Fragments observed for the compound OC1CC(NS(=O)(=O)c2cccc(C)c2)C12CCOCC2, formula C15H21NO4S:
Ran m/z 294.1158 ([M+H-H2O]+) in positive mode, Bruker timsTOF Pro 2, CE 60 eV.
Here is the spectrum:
Ion m/z,INTENSITY,annotation
65.0381,79,C5H5+
65.0419,23,
77.0386,233,C6H5+
78.0472,25,C6H6+
79.0531,81,C6H7+
81.0707,22,C6H9+
91.0546,999,C7H7+
94.0646,64,C6H8N+
95.0130,180,
96.0805,21,C6H10N+
103.0527,48,C8H7+
106.0646,34,C7H8N+
